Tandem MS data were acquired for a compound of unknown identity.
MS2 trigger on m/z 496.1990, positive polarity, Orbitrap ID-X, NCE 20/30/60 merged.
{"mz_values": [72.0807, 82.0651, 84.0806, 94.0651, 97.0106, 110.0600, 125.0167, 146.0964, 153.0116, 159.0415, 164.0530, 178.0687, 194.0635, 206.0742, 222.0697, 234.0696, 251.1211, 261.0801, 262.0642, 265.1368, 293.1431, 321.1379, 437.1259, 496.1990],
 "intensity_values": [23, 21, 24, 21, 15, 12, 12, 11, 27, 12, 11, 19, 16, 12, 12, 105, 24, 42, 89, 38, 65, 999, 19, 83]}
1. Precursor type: [M+H]+
2. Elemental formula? C23H28F3N5O2S
3. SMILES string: CCCNC(=O)C1CCCN(c2ccc(SCC(=O)NCc3ccc(C(F)(F)F)cc3)nn2)C1
